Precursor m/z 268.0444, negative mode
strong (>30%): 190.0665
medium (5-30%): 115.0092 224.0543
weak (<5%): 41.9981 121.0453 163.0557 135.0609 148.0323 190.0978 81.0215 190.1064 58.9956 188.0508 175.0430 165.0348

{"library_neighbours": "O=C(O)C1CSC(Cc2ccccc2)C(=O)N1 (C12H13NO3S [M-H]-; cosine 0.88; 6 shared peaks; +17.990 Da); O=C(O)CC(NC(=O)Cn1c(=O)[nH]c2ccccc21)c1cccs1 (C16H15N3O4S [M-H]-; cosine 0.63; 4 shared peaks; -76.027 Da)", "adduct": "[M-H]-", "neutral_mass": "269.0522", "formula": "C12H12FNO3S", "precursor_ion": "C12H11FNO3S-", "fragments": "224.0543 C11H11FNOS-, 190.0665 C11H9FNO-, 163.0557 C10H8FO-, 121.0453 C8H6F-, 115.0092 C4H5NOS-, 41.9981 CNO-", "rdbe": "7", "name": "6-(4-fluorobenzyl)-5-oxothiomorpholine-3-carboxylic acid", "smiles": "O=C(O)C1CSC(Cc2ccc(F)cc2)C(=O)N1", "instrument": "Orbitrap ID-X", "collision_energy": "NCE 30%"}
